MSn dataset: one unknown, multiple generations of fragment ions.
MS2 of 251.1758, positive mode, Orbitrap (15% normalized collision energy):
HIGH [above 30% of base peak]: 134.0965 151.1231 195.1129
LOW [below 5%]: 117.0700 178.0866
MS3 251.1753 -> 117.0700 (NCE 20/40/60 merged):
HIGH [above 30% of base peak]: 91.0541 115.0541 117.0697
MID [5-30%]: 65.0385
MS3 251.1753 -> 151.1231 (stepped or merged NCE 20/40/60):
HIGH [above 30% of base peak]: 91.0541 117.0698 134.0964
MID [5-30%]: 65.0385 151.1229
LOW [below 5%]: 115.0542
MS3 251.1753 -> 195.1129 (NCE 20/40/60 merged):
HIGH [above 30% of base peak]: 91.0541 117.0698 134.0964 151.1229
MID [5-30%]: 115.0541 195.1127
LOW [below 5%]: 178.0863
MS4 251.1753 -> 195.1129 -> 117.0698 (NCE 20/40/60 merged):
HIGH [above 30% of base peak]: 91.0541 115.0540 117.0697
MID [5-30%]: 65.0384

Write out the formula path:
C14H23N2O2+ -(C5H14N2O2)-> C9H9+
C14H23N2O2+ -(C5H8O2)-> C9H15N2+
C14H23N2O2+ -(C4H8)-> C10H15N2O2+ -(CH6N2O2)-> C9H9+
1. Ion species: [M+H]+
2. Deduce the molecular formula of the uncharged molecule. C14H22N2O2
3. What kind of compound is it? Phenethylamines
4. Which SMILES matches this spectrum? c1ccccc1CC(CN)NC(=O)OC(C)(C)C
